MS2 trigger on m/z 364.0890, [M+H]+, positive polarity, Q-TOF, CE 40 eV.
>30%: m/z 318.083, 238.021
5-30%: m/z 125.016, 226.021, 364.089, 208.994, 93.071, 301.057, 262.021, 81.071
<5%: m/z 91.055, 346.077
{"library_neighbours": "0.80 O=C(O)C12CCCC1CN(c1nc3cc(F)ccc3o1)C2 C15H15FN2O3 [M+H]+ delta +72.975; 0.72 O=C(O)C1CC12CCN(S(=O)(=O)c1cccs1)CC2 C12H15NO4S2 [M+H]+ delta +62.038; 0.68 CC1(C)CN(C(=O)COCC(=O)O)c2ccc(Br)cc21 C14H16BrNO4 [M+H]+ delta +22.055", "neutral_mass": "363.0808", "formula": "C17H18ClN3O2S", "precursor_ion": "C17H19ClN3O2S+", "smiles": "O=C(O)C12CCCC1CN(c1nnc(Cc3ccc(Cl)cc3)s1)C2"}
